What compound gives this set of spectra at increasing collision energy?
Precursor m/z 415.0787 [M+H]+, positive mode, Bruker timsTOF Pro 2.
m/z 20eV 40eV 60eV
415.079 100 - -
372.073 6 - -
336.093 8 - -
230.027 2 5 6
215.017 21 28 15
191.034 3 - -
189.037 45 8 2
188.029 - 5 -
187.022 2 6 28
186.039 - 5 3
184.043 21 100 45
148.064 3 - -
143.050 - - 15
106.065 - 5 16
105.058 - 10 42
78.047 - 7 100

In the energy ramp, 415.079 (C20H19N2O4S2+) starts as the base peak and 78.047 (C6H6+) ends as it.
{"fragments": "215.017 C12H7O2S+; 189.037 C11H9OS+; 187.022 C11H7OS+; 184.043 C8H10NO2S+; 106.065 C7H8N+; 105.058 C7H7N+; 78.047 C6H6+", "formula": "C20H18N2O4S2", "smiles": "CS(=O)(=O)Nc1cccc(CNC(=O)c2cc3c(s2)-c2ccccc2OC3)c1"}
